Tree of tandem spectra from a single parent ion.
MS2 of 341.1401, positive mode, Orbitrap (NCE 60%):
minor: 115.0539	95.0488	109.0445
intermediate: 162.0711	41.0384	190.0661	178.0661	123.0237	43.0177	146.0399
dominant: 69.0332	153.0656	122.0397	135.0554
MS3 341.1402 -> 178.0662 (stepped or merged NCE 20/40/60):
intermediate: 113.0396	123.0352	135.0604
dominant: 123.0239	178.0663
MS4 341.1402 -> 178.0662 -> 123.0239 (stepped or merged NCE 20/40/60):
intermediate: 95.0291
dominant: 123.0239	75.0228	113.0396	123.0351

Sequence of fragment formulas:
C18H18FN4O2+ -(C8H9N3O)-> C10H9FNO+
How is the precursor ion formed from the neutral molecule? [M+H]+. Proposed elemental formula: C18H17FN4O2. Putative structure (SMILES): O=C(NCCc1coc(-c2ccc(F)cc2)n1)c1n[nH]c2c1CCC2.
